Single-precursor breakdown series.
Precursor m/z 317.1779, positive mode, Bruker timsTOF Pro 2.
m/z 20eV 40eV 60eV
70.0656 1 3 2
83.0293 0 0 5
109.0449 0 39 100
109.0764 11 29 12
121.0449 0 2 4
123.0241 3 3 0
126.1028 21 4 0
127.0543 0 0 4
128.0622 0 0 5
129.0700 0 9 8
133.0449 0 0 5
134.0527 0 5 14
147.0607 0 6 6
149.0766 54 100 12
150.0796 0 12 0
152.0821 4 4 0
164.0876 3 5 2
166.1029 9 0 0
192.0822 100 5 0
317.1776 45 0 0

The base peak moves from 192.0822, C11H11FNO+, at the lowest energy to 109.0449, C7H6F+, at the highest.
Identify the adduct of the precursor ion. [M+H]+
Based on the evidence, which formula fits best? C17H21FN4O
Connectivity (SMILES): Cn1cc(CCNC(=O)N2CCCC2c2ccc(F)cc2)cn1
